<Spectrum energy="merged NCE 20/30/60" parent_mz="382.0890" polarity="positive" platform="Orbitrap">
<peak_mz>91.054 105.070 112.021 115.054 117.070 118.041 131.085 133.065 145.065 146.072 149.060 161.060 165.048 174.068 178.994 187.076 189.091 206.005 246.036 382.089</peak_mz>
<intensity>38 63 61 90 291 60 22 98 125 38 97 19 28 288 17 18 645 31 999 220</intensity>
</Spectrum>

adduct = [M+H]+
fragments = 246.036 C8H12N3O2S2+, 189.091 C12H13O2+, 174.068 C11H10O2+, 145.065 C10H9O+, 117.070 C9H9+
formula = C16H19N3O4S2
rdbe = 9
smiles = Cc1nc(N2CCCC2c2ccc3c(c2)OCCO3)sc1S(N)(=O)=O
